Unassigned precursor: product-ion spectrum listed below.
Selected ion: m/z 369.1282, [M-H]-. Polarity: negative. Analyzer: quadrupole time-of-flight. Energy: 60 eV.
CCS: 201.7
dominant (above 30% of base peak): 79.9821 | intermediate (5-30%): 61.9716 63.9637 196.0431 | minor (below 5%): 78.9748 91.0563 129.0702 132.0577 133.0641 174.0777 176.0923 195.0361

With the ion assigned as [M-H]-, the free molecule has mass 369.1282 + 1.0073 = 370.1355.
The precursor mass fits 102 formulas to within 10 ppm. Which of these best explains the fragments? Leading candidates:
C11H24FN6O3PS +0.7 ppm, 99%
C20H22N2O3S +1.0 ppm, 98%
C10H20F2N8O3S +2.1 ppm, 100%
C17H23FN2O4S -2.1 ppm, 98%
C14H23N6O2PS +3.8 ppm, 100%
Rather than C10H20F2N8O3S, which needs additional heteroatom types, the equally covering C20H22N2O3S is selected (+1.0 ppm, RDBE 11).
Main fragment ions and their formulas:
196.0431 C9H10NO2S-, loss of C11H11NO
79.9821 H2NO2S-, loss of C20H19NO
78.9748 HNO2S-, loss of C20H20NO
63.9637 O2S-, loss of C20H21N2O
61.9716 NOS-, loss of C20H21NO2
Matched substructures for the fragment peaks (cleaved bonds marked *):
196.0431 *c1cc2c(c(S(N)(=O)=O)c1)CCC2
79.9821 *S(N)(=O)=O
78.9748 *S(N)(=O)=O
With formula C20H22N2O3S, the structure that explains the spectrum is Cc1cccc2c1CCC2NC(=O)c1cc2c(c(S(N)(=O)=O)c1)CCC2.
